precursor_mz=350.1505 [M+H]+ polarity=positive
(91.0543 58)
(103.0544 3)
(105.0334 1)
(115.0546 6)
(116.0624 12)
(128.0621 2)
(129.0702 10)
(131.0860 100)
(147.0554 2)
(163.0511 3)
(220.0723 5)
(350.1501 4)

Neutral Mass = 349.1426
Candidate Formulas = C20H19N3O3 (+1.7 ppm), C15H19F4N3O2 (+5.4 ppm), C12H20FN5O6 (+9.9 ppm); 66 CHNOPSFCl formulas within 10 ppm
Formula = C20H19N3O3
Precursor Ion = C20H20N3O3+
Diagnostic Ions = 91.0543 = benzyl/tropylium
Smiles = O=C(COc1cccc(-c2nnco2)c1)NC(c1ccccc1)C1CC1
Name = N-[cyclopropyl(phenyl)methyl]-2-[3-(1,3,4-oxadiazol-2-yl)phenoxy]acetamide
Instrument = Bruker timsTOF Pro 2
Collision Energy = 20/40/60 eV combined
Ccs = 176.8
